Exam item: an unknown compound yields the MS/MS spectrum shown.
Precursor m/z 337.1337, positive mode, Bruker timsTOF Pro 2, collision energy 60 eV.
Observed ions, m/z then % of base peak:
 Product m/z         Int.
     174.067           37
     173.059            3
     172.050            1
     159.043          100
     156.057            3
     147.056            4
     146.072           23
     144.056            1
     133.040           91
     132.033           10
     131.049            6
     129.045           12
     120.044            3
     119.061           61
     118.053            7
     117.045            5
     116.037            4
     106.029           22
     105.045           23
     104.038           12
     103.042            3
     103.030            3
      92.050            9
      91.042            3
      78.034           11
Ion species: [M+H]+. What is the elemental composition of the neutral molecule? C15H20N4O3S. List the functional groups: amide, pyrazole. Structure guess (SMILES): CC1CN(C(=O)c2c[nH]cc2-c2cnn(C)c2)CCS(=O)(=O)C1. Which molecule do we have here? 6-methyl-4-[4-(1-methyl-1H-pyrazol-4-yl)-1H-pyrrole-3-carbonyl]-1lambda6,4-thiazepane-1,1-dione.
